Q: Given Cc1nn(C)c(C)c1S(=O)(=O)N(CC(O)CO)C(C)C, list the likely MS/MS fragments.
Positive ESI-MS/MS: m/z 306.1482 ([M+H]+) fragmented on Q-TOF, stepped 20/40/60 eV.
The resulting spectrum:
173.038 100; 191.049 38; 111.092 27; 116.108 26; 264.102 24;
74.061 21; 109.076 15; 306.149 13
